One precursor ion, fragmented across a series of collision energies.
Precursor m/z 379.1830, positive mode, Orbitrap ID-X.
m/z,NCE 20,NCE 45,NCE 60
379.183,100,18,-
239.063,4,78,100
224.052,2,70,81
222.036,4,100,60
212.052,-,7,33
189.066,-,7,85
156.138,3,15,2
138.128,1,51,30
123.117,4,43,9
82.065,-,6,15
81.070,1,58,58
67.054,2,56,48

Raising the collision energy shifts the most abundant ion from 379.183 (C20H25F2N2O3+) to 239.063 (C11H9F2N2O2+).
Anyone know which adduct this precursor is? [M+H]+. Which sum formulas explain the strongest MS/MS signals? 239.063 C11H9F2N2O2+, 224.052 C11H8F2NO2+, 222.036 C11H6F2NO2+, 189.066 C10H9N2O2+, 156.138 C9H18NO+, 138.128 C9H16N+, 123.117 C9H15+, 82.065 C5H8N+. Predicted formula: C20H24F2N2O3. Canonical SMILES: CC(C)(O)C1CCC(NC(=O)c2cnc3cc(OC(F)F)ccc3c2)CC1. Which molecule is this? HPGDS inhibitor 2.
